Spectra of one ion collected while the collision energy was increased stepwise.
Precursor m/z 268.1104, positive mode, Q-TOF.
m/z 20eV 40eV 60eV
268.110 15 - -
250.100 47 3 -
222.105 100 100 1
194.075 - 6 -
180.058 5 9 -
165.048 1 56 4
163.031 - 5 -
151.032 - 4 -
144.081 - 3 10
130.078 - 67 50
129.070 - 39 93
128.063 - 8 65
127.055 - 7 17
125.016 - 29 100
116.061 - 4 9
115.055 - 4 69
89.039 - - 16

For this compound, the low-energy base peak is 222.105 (C13H17ClN+) and the high-energy base peak is 125.016 (C7H6Cl+).
Ionization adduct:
[M+H]+
State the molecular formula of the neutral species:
C14H18ClNO2
Structure, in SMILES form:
CC(C)(O)C(=O)N1CCC(c2ccc(Cl)cc2)C1
